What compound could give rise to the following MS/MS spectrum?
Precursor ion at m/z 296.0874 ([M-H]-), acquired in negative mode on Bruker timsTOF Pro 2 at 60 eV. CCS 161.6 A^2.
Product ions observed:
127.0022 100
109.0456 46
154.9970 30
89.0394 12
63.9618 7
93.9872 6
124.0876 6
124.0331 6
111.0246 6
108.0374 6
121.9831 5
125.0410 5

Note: [M-H]- assumed; M = 296.0874 + 1.0073 = 297.0947 Da.
Taking C13H16FN3O2S from the 34 candidates at 10 ppm (-0.2 ppm error, RDBE 7).
Fragment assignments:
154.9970 C7H4FOS-, loss of C6H11N3O
127.0022 C6H4FS-, loss of C7H11N3O2
124.0876 C6H10N3-, loss of C7H5FO2S
109.0456 C7H6F-, loss of C6H9N3O2S
108.0374 C7H5F-, loss of C6H10N3O2S
89.0394 C7H5-, loss of C6H10FN3O2S
63.9618 O2S-, loss of C13H15FN3
Give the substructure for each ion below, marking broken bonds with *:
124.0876 *Nc1c(C)c(C)nn1C
109.0456 *c1ccc(F)cc1C
108.0374 *c1ccc(F)cc1C
89.0394 *c1ccc(*)c(C)c1
The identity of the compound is Cc1cc(F)ccc1S(=O)(=O)Nc1c(C)c(C)nn1C, formula C13H16FN3O2S.
